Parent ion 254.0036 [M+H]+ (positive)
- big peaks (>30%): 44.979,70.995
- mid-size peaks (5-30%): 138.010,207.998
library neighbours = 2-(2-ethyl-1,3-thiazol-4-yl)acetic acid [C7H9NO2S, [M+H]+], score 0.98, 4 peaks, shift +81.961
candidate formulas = C10H8NO3PS (+0.3 ppm), C11H8ClNO2S (-0.4 ppm), C9H4FN3O3S (+2.3 ppm), C12F5N (+4.9 ppm); 16 CHNOPSFCl formulas within 5 ppm
formula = C11H8ClNO2S
smiles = O=C(O)Cc1csc(-c2cccc(Cl)c2)n1
instrument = Orbitrap ID-X
collision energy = NCE 60
